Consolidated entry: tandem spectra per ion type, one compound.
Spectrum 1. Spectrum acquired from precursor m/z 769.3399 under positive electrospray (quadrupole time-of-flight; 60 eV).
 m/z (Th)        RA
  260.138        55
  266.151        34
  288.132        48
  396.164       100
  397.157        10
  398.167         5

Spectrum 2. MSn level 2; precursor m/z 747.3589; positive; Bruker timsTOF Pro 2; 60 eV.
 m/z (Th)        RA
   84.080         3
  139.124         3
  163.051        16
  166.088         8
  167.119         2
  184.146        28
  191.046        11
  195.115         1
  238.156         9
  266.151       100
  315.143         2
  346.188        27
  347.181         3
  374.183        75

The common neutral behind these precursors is 373.1753 from 769.3399 as [2M+Na]+, 373.1758 from 747.3589 as [2M+H]+.
Predicted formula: C18H23N5O4
Which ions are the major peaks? from the [2M+Na]+ precursor, 396.164 C18H23N5NaO4+
Any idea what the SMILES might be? o1cccc1-c1noc(CCC(=O)N2CCCC(N3CCNCC3=O)C2)n1
